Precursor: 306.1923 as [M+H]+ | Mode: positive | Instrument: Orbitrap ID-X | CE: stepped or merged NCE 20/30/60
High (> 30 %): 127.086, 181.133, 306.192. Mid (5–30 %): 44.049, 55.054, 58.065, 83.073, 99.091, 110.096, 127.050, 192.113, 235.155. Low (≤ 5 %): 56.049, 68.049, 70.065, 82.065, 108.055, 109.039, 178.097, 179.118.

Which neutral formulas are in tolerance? C15H23N5O2 (-0.5 ppm), C10H24ClN9 (+2.3 ppm), C10H23F4N5O (+3.8 ppm), C12H24FN5O3 (-4.2 ppm); 6 CHNOPSFCl formulas within 5 ppm
MolecularFormula: C15H23N5O2
Output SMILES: CN1CCC(N2CCC(NC(=O)c3cn(C)cn3)CC2)C1=O
